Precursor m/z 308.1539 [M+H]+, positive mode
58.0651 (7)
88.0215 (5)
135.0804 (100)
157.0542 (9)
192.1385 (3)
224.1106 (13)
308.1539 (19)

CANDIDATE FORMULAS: C14H21N5OS (-0.2 ppm), C14H27ClNO2P (-0.6 ppm), C16H22ClN3O (+4.8 ppm); 12 CHNOPSFCl formulas within 5 ppm
FORMULA: C14H21N5OS
FRAGMENTS: 224.1106 C12H18NOS+, 157.0542 C5H9N4S+, 135.0804 C9H11O+, 88.0215 C3H6NS+, 58.0651 C3H8N+
SMILES: CCOc1cccc(CNCCCSc2nnnn2C)c1
INSTRUMENT: Orbitrap ID-X
COLLISION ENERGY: NCE 20%
